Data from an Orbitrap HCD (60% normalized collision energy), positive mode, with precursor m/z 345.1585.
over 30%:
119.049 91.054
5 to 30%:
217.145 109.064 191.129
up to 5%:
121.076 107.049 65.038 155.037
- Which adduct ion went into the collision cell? [M+H]+
- Chemical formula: C22H20N2O2
- Formula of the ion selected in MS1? C22H21N2O2+
- What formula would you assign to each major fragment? 121.076 C7H9N2+, 119.049 C8H7O+, 91.054 C7H7+
- Substructure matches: amide, benzene ring
- Predicted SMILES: Cc1ccccc1C(=O)Nc1ccccc1NC(=O)c1ccccc1C
